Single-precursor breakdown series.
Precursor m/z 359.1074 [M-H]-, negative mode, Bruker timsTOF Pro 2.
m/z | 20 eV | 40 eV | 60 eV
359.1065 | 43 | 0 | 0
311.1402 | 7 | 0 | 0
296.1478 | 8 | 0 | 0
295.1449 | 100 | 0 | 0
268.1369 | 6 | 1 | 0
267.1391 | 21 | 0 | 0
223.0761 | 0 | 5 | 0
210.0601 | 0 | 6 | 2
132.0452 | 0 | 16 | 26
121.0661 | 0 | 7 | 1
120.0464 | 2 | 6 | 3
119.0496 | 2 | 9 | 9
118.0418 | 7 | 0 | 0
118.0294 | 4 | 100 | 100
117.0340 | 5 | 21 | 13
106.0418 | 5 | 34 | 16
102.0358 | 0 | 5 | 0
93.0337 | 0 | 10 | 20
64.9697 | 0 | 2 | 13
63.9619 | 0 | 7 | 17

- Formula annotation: C18H20N2O4S
- Structural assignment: CCOc1cccc(C(C)NS(=O)(=O)Cc2noc3ccccc23)c1
